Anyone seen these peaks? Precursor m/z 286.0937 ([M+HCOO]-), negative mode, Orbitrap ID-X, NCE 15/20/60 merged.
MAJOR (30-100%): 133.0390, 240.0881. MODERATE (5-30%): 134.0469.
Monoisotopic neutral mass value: 241.0964
Which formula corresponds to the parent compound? C12H11N5O
Any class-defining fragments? 134.0469 = deprotonated adenine
In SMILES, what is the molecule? Oc1cccc(CNc2ncnc3nc[nH]c23)c1
